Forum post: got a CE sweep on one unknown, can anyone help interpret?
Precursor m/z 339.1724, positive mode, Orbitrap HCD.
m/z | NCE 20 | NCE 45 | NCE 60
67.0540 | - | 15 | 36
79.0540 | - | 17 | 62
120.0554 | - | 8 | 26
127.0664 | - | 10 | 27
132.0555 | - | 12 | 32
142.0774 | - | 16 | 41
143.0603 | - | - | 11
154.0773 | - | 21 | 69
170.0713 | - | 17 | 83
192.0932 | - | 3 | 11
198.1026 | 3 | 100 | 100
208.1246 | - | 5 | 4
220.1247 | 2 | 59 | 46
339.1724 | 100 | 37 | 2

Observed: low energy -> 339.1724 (C18H20FN6+) base peak; high energy -> 198.1026 (C12H12N3+) base peak.
ADDUCT	[M+H]+
FRAGMENTS	220.1247 C12H15FN3+, 198.1026 C12H12N3+, 192.0932 C10H11FN3+, 170.0713 C10H8N3+, 154.0773 C7H9FN3+, 143.0603 C9H7N2+, 142.0774 C6H9FN3+, 132.0555 C7H6N3+
FORMULA	C18H19FN6
SMILES	CCc1ncnc(N2CCC3CN(c4ccc(C#N)cn4)CC32)c1F
